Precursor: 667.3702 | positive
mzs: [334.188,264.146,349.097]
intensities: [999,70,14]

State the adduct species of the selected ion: [2M+H]+
Assigned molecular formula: C16H23N5O3
Structure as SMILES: CC(C)C(=O)N1CCC(Nc2c(C#N)c(=O)n(C)c(=O)n2C)CC1
Instrument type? Bruker timsTOF Pro 2
Which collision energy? 20 eV
CCS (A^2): 236.7
